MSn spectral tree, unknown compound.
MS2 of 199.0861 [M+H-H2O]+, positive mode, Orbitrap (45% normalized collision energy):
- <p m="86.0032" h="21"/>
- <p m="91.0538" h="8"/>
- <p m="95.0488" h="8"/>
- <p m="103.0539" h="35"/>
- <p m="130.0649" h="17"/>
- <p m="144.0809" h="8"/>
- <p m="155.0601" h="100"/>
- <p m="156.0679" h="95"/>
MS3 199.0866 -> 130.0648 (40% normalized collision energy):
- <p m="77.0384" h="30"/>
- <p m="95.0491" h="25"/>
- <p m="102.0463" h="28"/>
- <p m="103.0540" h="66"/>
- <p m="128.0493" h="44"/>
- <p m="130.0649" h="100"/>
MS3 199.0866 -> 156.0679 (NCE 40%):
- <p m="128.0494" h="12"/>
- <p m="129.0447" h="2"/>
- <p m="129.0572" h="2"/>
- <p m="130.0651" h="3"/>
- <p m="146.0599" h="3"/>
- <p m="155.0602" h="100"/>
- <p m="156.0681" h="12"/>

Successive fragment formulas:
C12H11N2O+ -(C2H3O)-> C10H8N2+
{"formula": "C12H12N2O2", "smiles": "c1cc(C)ccc1-n1nc(C(=O)O)cc1C"}
